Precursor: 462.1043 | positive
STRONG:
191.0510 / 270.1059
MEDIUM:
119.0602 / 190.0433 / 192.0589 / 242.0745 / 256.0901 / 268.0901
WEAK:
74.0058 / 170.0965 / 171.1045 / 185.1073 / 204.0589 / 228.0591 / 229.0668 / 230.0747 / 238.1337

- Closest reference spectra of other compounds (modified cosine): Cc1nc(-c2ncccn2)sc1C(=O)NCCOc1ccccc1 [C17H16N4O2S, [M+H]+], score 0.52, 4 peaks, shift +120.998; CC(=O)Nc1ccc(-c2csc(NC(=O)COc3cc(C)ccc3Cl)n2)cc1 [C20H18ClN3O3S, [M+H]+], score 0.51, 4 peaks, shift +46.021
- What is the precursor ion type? [M+H]+
- Candidate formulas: C25H20ClN3O2S (+1.2 ppm), C22H21ClFN3O3S (-1.3 ppm), C12H21F2N7O6S2 (+1.6 ppm); 174 CHNOPSFCl formulas within 5 ppm
- Neutral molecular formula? C22H21ClFN3O3S
- Formula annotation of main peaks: 270.1059 C15H16N3S+; 268.0901 C15H14N3S+; 256.0901 C14H14N3S+; 242.0745 C13H12N3S+; 228.0591 C12H10N3S+; 192.0589 C9H10N3S+; 190.0433 C9H8N3S+; 119.0602 C7H7N2+
- What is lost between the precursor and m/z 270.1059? C7H6ClFO3
- To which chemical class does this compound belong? Benzenoids > Phenol ethers
- Resolved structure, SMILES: O=C(O)C1(Cc2cccc(Nc3nccs3)n2)CCC(Oc2cccc(Cl)c2F)CC1
- MS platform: Orbitrap ID-X
- Which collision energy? 60% (normalized)
